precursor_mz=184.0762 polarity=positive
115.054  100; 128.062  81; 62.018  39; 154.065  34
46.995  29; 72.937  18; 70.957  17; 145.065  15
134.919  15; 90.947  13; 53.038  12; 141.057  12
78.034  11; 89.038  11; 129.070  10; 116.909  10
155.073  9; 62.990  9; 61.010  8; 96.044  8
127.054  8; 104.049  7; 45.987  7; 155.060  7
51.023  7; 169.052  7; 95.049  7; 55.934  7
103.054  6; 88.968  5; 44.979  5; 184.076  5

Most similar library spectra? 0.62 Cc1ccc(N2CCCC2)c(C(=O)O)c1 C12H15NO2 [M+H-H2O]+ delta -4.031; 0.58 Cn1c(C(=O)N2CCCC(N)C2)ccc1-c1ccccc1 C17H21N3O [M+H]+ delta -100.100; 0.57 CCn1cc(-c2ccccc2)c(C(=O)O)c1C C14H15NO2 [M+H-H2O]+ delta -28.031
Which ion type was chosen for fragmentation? [M+H-H2O]+
Predicted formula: C12H11NO2
Which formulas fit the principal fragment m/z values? 154.065 C11H8N+, 141.057 C10H7N+, 78.034 C5H4N+
In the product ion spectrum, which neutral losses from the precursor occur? CH2O (formaldehyde) to 154.065
Translate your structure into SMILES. Cn1ccc(C(=O)O)c1-c1ccccc1
Which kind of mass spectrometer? Orbitrap ID-X
Collision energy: NCE 60%
